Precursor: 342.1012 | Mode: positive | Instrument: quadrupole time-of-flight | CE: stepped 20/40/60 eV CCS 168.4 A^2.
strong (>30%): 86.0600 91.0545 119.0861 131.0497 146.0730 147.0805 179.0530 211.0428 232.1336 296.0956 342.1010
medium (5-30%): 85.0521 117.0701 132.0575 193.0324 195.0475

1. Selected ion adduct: [M+H]+
2. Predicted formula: C15H19NO6S
3. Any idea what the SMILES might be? CC1(C)Cc2cccc(S(=O)(=O)N3CCOC(C(=O)O)C3)c2O1
4. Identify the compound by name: 4-[(2,2-dimethyl-2,3-dihydro-1-benzofuran-7-yl)sulfonyl]morpholine-2-carboxylic acid
